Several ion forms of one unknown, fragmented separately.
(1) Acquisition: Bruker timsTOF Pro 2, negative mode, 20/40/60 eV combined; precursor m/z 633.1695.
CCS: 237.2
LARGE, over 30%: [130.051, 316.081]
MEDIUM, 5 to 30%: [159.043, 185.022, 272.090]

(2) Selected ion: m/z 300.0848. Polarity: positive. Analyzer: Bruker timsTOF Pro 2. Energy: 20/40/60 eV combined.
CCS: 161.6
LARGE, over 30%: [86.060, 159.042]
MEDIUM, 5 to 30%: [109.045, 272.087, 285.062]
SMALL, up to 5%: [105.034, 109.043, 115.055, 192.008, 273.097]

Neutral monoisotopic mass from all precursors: 317.0884 from 633.1695 as [2M-H]-, 317.0881 from 300.0848 as [M+H-H2O]+.
1. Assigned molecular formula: C14H14F3NO4
2. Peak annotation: from the [2M-H]- precursor, 316.081 C14H13F3NO4-, 272.090 C13H13F3NO2-, 185.022 C9H4F3O-, 159.043 C8H6F3-, 130.051 C5H8NO3-
3. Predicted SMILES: c1cc(C(F)(F)F)ccc1CC(=O)N1CCOCC1C(=O)O
